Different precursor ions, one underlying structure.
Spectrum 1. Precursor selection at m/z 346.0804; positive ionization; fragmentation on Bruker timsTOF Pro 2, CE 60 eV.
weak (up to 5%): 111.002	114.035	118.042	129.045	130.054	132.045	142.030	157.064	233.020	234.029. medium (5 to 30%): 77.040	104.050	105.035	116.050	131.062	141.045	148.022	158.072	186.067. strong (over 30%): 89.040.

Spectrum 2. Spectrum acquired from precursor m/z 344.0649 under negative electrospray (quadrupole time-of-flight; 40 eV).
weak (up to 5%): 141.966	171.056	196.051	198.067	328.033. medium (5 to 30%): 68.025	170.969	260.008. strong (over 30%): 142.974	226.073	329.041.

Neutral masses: 345.0731 from 346.0804 as [M+H]+; 345.0722 from 344.0649 as [M-H]-.
{"formula": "C15H15N5OS2", "fragments": "from the [M-H]- precursor, 329.041 C14H11N5OS2-; 170.969 C5H3N2OS2-; 142.974 C4H3N2S2-; 141.966 C4H2N2S2-; 68.025 C2H2N3-", "name": "N-[4-methyl-5-(methylsulfanyl)-1,3-thiazol-2-yl]-4-[(1H-1,2,4-triazol-1-yl)methyl]benzamide", "smiles": "CSc1sc(NC(=O)c2ccc(Cn3cncn3)cc2)nc1C"}
